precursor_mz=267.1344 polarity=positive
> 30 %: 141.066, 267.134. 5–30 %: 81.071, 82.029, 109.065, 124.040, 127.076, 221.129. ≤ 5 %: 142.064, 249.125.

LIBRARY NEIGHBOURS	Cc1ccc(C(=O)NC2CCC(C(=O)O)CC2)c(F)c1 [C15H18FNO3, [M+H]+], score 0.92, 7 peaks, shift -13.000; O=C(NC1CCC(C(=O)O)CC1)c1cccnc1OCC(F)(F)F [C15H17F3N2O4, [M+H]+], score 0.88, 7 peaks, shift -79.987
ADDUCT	[M+H]+
FORMULA	C13H18N2O4
FRAGMENTS	249.125 C13H17N2O3+; 221.129 C12H17N2O2+; 141.066 C6H9N2O2+; 127.076 C7H11O2+; 124.040 C6H6NO2+; 109.065 C7H9O+; 82.029 C4H4NO+; 81.071 C6H9+
SMILES	Cc1noc(C)c1C(=O)NC1CCC(C(=O)O)CC1
INSTRUMENT	Bruker timsTOF Pro 2
COLLISION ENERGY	20 eV
